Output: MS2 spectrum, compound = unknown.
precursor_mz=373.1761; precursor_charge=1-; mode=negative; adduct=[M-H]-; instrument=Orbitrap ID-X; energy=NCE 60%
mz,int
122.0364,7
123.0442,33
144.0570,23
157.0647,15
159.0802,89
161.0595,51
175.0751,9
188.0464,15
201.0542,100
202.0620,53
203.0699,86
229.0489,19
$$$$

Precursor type [M-H]-; M(neutral) = 373.1761 + 1.0073 = 374.1834 Da.
Got 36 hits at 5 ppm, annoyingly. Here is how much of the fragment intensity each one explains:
C14H27N6O4P +0.6 ppm, 76%
C18H28F2N2O2S -1.5 ppm, 100%
C20H26N2O5 -2.1 ppm, 100%
Rather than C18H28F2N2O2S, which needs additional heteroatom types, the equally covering C20H26N2O5 is selected (-2.1 ppm, RDBE 9).
Going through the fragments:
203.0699 C12H11O3-, loss of C8H14N2O2
202.0620 C12H10O3-, loss of C8H15N2O2
201.0542 C12H9O3-, loss of C8H16N2O2
161.0595 C10H9O2-, loss of C10H16N2O3
159.0802 C11H11O-, loss of C9H14N2O4
Rough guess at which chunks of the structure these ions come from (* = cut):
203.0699 *Cc1c(C)c2ccc(O)c(C)c2oc1=O
202.0620 *Cc1c(C)c2ccc(O)c(C)c2oc1=O
201.0542 *Cc1c(C)c2ccc(O)c(C)c2oc1=O
The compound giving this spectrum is 2-(7-hydroxy-4,8-dimethyl-2-oxo-2H-chromen-3-yl)-N-[3-(4-morpholinyl)propyl]acetamide, C20H26N2O5, SMILES Cc1c(CC(=O)NCCCN2CCOCC2)c(=O)oc2c(C)c(O)ccc12.
